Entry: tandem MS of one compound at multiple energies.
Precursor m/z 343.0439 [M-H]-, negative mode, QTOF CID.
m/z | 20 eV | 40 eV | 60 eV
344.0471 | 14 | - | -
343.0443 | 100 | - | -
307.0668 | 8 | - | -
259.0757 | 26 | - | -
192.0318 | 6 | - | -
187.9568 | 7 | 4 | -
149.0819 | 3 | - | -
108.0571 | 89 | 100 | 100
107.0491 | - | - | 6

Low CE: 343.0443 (C13H13ClFN4O2S-) most intense. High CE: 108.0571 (C5H6N3-) most intense.
Question: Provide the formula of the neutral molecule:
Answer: C13H14ClFN4O2S
Question: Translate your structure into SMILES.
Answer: O=S(=O)(NCCn1cnnc1C1CC1)c1c(F)cccc1Cl
